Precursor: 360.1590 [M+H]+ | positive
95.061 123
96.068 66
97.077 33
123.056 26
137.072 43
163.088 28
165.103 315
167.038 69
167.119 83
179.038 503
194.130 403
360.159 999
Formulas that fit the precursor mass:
C18H22ClN5O (+1.2 ppm), C13H19F6N5 (-7.6 ppm), C17H27FNO2PS (+9.2 ppm); 67 CHNOPSFCl formulas within 10 ppm
Determine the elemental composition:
C18H22ClN5O
Ion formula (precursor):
C18H23ClN5O+
Identify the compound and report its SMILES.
Cn1c(CNC2CCCOC2c2nccn2C)nc2ccc(Cl)cc21
Proper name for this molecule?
(2S,3S)-N-[(6-chloro-1-methyl-1H-1,3-benzodiazol-2-yl)methyl]-2-(1-methyl-1H-imidazol-2-yl)oxan-3-amine
Which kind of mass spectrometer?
Bruker timsTOF Pro 2
Which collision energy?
20/40/60 eV combined
CCS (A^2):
183.9
